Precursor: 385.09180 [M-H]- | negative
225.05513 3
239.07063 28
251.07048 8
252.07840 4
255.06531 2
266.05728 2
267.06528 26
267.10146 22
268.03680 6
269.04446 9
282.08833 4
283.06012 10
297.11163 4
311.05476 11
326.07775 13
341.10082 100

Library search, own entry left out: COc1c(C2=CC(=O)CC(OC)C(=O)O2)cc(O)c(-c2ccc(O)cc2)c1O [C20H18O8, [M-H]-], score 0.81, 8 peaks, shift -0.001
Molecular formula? C20H18O8
Determine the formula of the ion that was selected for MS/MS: C20H17O8-
Mass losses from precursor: CO2 (carbon dioxide) to 341.10082
Likely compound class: Benzenoids > Benzene and substituted derivatives > Biphenyls and derivatives
Please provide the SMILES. COc1cc(-c2ccc(O)cc2)c(OC)c(O)c1C1=CC(=O)OC1CC(=O)O
Compound: Terphenolide
Which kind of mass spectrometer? Orbitrap ID-X
CE: merged NCE 15/20/60
